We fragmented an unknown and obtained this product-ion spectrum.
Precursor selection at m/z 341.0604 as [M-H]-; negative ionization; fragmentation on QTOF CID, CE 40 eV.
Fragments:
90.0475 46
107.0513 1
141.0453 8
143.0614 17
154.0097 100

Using [M-H]-, the arithmetic 341.0604 + 1.0073 gives 342.0677 Da for M.
Mass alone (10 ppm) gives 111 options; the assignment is C17H14N2O4S, error +0.7 ppm, RDBE 12.
Reading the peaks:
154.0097 C7H6O2S-, loss of C10H7N2O2
143.0614 C9H7N2-, loss of C8H6O4S
141.0453 C9H5N2-, loss of C8H8O4S
90.0475 C7H6-, loss of C10H7N2O4S
Which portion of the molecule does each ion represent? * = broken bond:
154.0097 *c1ccc(S(*)(=O)=O)cc1C
143.0614 *N1CCc2ccc(C#N)cc21
141.0453 *N1CCc2ccc(C#N)cc21
90.0475 *c1ccc(*)c(C)c1
Structure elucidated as Cc1cc(S(=O)(=O)N2CCc3ccc(C#N)cc32)ccc1C(=O)O; its formula is C17H14N2O4S.
